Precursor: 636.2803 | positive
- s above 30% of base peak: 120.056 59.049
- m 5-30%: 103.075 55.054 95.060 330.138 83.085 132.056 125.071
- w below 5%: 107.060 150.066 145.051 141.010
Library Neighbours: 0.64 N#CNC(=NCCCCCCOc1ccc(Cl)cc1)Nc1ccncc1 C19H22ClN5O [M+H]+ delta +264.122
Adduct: [M]+
Formula: C30H43ClN5O8+
Groups: methoxy, nitrile, guanidine, benzene ring, pyridine, aryl chloride
Name: Teglarinad
Smiles: COCCOCCOCCOCCOC(=O)OC[n+]1ccc(NC(=NCCCCCCOc2ccc(Cl)cc2)NC#N)cc1
Instrument: Orbitrap ID-X
Collision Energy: NCE 45%
